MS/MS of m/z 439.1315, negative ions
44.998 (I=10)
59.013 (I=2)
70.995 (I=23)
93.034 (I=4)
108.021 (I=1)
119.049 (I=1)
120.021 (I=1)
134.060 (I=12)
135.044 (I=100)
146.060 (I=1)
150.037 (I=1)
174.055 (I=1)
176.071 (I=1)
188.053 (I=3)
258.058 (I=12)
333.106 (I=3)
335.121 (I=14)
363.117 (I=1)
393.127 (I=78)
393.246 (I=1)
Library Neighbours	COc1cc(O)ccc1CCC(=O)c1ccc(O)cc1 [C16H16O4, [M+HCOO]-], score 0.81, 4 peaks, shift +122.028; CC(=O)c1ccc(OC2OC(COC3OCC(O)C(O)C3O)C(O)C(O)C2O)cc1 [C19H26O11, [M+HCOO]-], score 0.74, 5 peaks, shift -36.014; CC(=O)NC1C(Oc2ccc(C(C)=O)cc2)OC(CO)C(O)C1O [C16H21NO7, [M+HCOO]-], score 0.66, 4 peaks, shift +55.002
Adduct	[M+HCOO]-
Formula	C22H22N2O3S
Smiles	c1cccc(-c2nc(C)c(CNC(=O)COc3ccc(C(C)=O)cc3)s2)c1C
Instrument	Orbitrap ID-X
Collision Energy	stepped or merged NCE 15/20/60
